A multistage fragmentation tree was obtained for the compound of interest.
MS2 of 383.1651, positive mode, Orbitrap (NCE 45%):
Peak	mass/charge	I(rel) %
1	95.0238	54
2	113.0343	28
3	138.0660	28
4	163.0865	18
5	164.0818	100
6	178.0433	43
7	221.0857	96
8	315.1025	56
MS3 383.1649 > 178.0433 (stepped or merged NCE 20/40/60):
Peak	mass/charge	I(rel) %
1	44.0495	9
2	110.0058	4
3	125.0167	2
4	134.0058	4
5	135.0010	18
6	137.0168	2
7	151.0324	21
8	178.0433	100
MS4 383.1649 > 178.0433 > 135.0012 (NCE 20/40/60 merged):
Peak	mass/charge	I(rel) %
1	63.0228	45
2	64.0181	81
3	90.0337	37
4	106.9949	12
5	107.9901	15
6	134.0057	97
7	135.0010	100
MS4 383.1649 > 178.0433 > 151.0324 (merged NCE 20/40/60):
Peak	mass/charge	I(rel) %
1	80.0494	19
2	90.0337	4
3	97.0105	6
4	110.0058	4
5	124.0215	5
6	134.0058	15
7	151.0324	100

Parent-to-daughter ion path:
C19H23N6OS+ -(C11H15N3O)-> C8H8N3S+ -(C2H5N)-> C6H3N2S+
C19H23N6OS+ -(C11H15N3O)-> C8H8N3S+ -(CHN)-> C7H7N2S+
Note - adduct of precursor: [M+H]+. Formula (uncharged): C19H22N6OS. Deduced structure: O=C(c1ccnn1C1CCCC1)N1CCN(c2ncnc3ccsc23)CC1.
